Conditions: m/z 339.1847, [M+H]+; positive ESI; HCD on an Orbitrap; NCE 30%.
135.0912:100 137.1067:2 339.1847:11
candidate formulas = C16H26N4O2S (-0.7 ppm), C14H20F2N8 (-1.4 ppm), C15H30O6S (+3.3 ppm); 17 CHNOPSFCl formulas within 5 ppm
formula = C16H26N4O2S
groups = tertiary amine; sulfonamide; pyrazole
smiles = Cn1nc2c(c1CN1CCCN(S(=O)(=O)C3CC3)CC1)CCC2
